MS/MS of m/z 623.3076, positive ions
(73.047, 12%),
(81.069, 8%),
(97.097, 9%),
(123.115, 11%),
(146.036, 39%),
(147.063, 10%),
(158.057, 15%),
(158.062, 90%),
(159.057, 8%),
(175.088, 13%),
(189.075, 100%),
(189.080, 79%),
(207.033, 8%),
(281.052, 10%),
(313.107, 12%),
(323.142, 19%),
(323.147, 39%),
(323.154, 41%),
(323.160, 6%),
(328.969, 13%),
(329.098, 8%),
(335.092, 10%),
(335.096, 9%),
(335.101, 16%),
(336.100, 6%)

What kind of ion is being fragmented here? [2M+Na]+. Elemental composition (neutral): C16H20N4O2. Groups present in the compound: amide, methoxy, pyridine, piperidine, pyrazole. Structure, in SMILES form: COc1ncccc1C(=O)N1CCCC(c2cc(C)[nH]n2)C1. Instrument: Bruker timsTOF Pro 2. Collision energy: 60 eV. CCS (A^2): 234.4.
